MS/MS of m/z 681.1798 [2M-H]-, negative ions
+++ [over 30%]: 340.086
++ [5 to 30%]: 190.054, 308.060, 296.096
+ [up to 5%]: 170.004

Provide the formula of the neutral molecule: C15H19NO6S. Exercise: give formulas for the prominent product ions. 340.086 C15H18NO6S-; 308.060 C14H14NO5S-; 190.054 C7H12NO3S-. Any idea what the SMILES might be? COc1ccc(C(=O)O)cc1S(=O)(=O)NC12CC1COC2(C)C. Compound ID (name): 3-({2,2-dimethyl-3-oxabicyclo[3.1.0]hexan-1-yl}sulfamoyl)-4-methoxybenzoic acid. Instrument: Bruker timsTOF Pro 2. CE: stepped 20/40/60 eV. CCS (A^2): 241.4.
